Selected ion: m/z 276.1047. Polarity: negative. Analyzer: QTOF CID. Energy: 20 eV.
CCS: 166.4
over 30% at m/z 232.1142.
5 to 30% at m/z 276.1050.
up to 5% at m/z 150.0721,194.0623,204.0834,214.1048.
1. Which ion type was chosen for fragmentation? [M-H]-
2. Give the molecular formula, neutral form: C15H16FNO3
3. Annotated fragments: 232.1142 C14H15FNO-, 214.1048 C14H13FN-, 204.0834 C12H11FNO-
4. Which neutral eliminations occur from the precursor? CO2 (carbon dioxide) to 232.1142
5. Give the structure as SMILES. O=C(O)C1Cc2cc(F)ccc2N(C(=O)C2CCC2)C1
